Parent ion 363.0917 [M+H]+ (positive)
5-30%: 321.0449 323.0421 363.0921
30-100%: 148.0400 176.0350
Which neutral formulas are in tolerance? C12H14N10S2 (0.0 ppm), C9H23N4O5PS2 (-0.9 ppm), C18H16ClFN2O3 (+3.0 ppm), C13H18F4O5S (+9.2 ppm), C24H14N2S (-9.2 ppm); 132 CHNOPSFCl formulas within 10 ppm
So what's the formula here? C18H16ClFN2O3
Annotate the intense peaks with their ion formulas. 321.0449 C15H11ClFN2O3+; 176.0350 C9H6NO3+
Write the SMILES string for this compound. CC(C)N(C(=O)Cn1c(=O)oc2ccccc21)c1ccc(F)cc1Cl
Known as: N-(2-chloro-4-fluorophenyl)-2-(2-oxo-2,3-dihydro-1,3-benzoxazol-3-yl)-N-(propan-2-yl)acetamide
Instrument: Bruker timsTOF Pro 2
Collision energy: 20 eV
Collision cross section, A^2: 174.7
